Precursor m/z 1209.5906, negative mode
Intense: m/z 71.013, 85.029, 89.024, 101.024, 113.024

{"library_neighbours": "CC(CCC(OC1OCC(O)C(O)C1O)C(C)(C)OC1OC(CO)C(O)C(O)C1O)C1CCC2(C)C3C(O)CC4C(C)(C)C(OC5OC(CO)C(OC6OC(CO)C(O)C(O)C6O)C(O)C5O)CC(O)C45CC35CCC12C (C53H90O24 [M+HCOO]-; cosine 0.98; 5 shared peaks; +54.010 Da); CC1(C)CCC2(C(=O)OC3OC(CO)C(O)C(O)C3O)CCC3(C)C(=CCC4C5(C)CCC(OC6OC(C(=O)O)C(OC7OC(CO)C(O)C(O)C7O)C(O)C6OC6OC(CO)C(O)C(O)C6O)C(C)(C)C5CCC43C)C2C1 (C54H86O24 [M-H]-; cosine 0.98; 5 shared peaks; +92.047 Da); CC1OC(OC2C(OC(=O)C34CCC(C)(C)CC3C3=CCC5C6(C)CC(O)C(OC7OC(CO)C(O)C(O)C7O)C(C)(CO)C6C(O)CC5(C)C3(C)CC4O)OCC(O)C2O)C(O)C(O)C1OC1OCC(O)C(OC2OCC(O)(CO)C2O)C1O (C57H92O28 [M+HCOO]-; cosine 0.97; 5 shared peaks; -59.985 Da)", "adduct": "[M+HCOO]-", "neutral_mass": "1164.5928", "formula": "C56H92O25", "name": "Glyco-diosgenin", "smiles": "O1C(CO)C(OC2OC(CO)C(O)C(O)C2O)C(O)C(O)C1OCC(CCOC1CCC2(C)C(=CCC3C2CCC2(C)C3CC3OC4(CCC(C)CO4)C(C)C32)C1)COC1OC(CO)C(OC2OC(CO)C(O)C(O)C2O)C(O)C1O", "instrument": "Orbitrap ID-X", "collision_energy": "NCE 60%"}
